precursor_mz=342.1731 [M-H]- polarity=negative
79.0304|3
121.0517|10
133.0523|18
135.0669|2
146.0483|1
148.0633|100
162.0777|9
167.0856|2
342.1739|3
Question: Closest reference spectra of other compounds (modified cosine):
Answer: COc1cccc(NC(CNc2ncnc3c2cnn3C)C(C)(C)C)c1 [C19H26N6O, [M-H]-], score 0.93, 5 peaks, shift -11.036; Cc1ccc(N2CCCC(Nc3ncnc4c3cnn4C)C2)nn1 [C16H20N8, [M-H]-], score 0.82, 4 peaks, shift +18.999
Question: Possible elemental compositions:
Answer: C21H21N5 (+2.0 ppm), C15H28F3NO2S (+3.2 ppm), C18H25N5S (-7.8 ppm); 36 CHNOPSFCl formulas within 10 ppm
Question: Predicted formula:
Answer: C21H21N5
Question: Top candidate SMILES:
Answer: Cn1ncc2c(NCCC(c3ccccc3)c3ccccc3)ncnc21
Question: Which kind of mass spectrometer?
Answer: Bruker timsTOF Pro 2
Question: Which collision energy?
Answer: 40 eV
Question: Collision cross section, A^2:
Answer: 191.1
